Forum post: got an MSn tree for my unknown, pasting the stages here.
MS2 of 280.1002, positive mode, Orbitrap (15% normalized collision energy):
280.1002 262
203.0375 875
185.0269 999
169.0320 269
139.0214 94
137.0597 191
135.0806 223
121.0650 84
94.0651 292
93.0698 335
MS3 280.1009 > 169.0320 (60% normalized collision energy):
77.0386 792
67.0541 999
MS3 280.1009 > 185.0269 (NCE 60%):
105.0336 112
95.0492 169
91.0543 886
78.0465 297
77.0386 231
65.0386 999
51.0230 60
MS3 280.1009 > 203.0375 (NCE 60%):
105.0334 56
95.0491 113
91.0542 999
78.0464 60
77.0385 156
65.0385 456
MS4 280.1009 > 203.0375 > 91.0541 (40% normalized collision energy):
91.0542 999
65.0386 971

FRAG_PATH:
C14H18NO3S+ -(C6H9NO)-> C8H9O2S+
C14H18NO3S+ -(C6H9N)-> C8H9O3S+
Adduct	[M+H-H2O]+
Formula	C14H19NO4S
Smiles	COc1ccc(C)cc1S(=O)(=O)N1CC(O)(C2CC2)C1
Name	3-cyclopropyl-1-(2-methoxy-5-methylbenzenesulfonyl)azetidin-3-ol
